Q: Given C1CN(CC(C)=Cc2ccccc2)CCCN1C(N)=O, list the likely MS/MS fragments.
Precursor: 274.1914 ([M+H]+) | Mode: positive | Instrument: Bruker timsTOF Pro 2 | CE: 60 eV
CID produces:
131.086 (10, C10H11+), 129.070 (7, C10H9+), 128.062 (7, C10H8+), 116.062 (22, C9H8+), 115.055 (17, C9H7+), 103.055 (2, C8H7+), 91.055 (100, C7H7+)
Ion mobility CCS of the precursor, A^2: 168.6
